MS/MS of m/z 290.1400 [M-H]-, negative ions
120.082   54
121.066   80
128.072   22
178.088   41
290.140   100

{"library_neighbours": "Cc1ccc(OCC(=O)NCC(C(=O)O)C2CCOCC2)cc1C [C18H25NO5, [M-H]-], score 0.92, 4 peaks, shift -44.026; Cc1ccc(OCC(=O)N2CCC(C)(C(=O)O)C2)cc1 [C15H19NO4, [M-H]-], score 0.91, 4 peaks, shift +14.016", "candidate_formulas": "C16H21NO4 (+0.7 ppm), C14H23F2NOS (+1.5 ppm), C9H21N7O2S (-1.6 ppm), C14H18FN5O (-7.8 ppm), C14H20F3NO2 (+9.1 ppm); 17 CHNOPSFCl formulas within 10 ppm", "formula": "C16H21NO4", "groups": "carboxylic acid; amide; benzene ring", "smiles": "Cc1ccc(C)c(OCC(=O)NCC2(C(=O)O)CCC2)c1", "name": "1-{[2-(2,5-dimethylphenoxy)acetamido]methyl}cyclobutane-1-carboxylic acid", "instrument": "Bruker timsTOF Pro 2", "collision_energy": "20/40/60 eV combined", "ccs": "173.5"}
